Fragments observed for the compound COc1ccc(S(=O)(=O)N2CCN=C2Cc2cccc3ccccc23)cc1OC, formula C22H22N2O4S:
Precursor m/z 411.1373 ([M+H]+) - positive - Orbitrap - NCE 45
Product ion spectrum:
strong (>30%): 137.0592 153.0540 155.0696 165.0653 209.1067
medium (5-30%): 79.0538 81.0443 201.0211
